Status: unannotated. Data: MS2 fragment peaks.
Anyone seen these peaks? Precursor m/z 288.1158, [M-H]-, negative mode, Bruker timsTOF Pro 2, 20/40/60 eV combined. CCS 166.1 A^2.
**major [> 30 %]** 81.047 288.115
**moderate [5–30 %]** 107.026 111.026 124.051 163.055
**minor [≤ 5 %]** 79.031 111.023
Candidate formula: C15H16FN3O2. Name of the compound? N-(8-fluoro-2,3,4,5-tetrahydro-1-benzoxepin-5-yl)-2-(1H-pyrazol-5-yl)acetamide. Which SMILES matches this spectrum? O=C(Cc1ccn[nH]1)NC1CCCOc2cc(F)ccc21.
